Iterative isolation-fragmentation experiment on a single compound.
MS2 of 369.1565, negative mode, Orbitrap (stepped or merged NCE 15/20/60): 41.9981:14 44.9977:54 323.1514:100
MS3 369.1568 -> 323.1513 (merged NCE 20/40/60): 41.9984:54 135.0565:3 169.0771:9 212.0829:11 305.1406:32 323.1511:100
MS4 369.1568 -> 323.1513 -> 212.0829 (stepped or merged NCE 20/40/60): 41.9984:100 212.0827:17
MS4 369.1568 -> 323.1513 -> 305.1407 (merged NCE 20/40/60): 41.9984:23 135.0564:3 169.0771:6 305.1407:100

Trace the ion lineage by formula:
C19H21N4O4- -(CH2O2)-> C18H19N4O2- -(C6H9NO)-> C12H10N3O-
C19H21N4O4- -(CH2O2)-> C18H19N4O2- -(H2O)-> C18H17N4O-
Q: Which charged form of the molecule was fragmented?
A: [M+HCOO]-
Q: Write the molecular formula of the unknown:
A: C18H20N4O2
Q: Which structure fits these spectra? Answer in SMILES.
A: Cc1ccc(-c2ccc(C(=O)NC3CCC(C(N)=O)C3)cc2)nn1
Q: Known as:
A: rac-N-[(1R,3S)-3-carbamoylcyclopentyl]-4-(6-methylpyridazin-3-yl)benzamide
